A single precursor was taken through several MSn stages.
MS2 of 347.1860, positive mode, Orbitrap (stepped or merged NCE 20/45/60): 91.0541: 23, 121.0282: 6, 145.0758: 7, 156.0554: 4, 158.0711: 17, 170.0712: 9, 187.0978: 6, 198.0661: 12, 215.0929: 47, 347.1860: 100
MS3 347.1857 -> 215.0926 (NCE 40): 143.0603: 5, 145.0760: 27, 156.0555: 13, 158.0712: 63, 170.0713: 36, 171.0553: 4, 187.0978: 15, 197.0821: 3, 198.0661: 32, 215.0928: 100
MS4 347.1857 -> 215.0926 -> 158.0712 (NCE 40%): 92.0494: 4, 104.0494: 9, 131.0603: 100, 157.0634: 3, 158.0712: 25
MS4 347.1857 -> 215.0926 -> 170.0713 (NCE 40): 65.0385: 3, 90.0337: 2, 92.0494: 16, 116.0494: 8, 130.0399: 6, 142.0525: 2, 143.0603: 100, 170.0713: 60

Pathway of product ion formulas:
C21H23N4O+ -(C10H12)-> C11H11N4O+ -(C2H3NO)-> C9H8N3+
C21H23N4O+ -(C10H12)-> C11H11N4O+ -(CH3NO)-> C10H8N3+
- Ion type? [M+H]+
- Which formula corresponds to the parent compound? C21H22N4O
- Inferred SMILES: CC(CCc1ccccc1)N1CC(O)=C(c2nc3ccccc3[nH]2)C1=N
